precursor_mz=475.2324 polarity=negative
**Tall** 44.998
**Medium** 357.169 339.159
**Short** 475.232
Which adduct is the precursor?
[M+HCOO]-
Neutral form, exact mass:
430.2355
Proposed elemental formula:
C25H34O6
Exam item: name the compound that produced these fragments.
budesonide
Can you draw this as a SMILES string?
C1(CCC)OC2CC3C4CCC5=CC(=O)C=CC5(C)C4C(O)CC3(C)C2(C(=O)CO)O1
Which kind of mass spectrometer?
Orbitrap ID-X
Energy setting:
NCE 20
